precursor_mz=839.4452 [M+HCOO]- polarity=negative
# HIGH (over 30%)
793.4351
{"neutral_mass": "794.4453", "formula": "C42H66O14", "precursor_ion": "C43H67O16-", "class": "Prenol lipids / Terpene glycosides", "np_class": "Terpenoids; Triterpenoids", "name": "Wedelin", "smiles": "C12(C(=O)OC3OC(CO)C(O)C(O)C3O)CCC(C)(C)CC1C1=CCC3C4(C)CCC(OC5OC(C(=O)O)C(O)C(O)C5O)C(C)(C)C4CCC3(C)C1(C)CC2", "reported_from": "Panax japonicus, Chenopodium quinoa, Panax stipuleanatus, among others", "instrument": "Orbitrap ID-X", "collision_energy": "20% (normalized)"}
